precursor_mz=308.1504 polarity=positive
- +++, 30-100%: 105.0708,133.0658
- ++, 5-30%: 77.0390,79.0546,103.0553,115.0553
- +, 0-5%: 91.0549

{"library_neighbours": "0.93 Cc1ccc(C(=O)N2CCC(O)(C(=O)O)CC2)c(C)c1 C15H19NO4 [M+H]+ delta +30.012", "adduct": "[M+H]+", "formula": "C17H17N5O", "fragments": "133.0658 C9H9O+; 115.0553 C9H7+; 105.0708 C8H9+; 103.0553 C8H7+; 79.0546 C6H7+; 77.0390 C6H5+", "diagnostic_ions": "77.0390 = phenyl", "smiles": "c1nc(NCc2ccc3c(c2)CCO3)c2ncn(C3CC3)c2n1", "instrument": "Bruker timsTOF Pro 2", "collision_energy": "60 eV", "ccs": "174.4"}
